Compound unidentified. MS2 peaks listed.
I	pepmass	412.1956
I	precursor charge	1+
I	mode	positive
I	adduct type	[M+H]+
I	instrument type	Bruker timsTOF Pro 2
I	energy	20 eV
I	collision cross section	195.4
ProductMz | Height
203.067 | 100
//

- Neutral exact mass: 411.1871
- Parent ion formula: C22H24F2N5O+
- What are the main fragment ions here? 203.067 C13H9F2+
- Deduce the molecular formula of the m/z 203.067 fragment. C13H9F2+
- From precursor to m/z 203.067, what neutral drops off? C9H15N5O
- Proposed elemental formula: C22H23F2N5O
- Sum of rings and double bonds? 13
- Functional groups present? amide; tertiary amine; benzene ring; piperazine; aryl fluoride
- Structure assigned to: 1-{4-[bis(4-fluorophenyl)methyl]piperazin-1-yl}-3-(1H-1,2,4-triazol-1-yl)propan-1-one
- Suggested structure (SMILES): O=C(CCn1cncn1)N1CCN(C(c2ccc(F)cc2)c2ccc(F)cc2)CC1
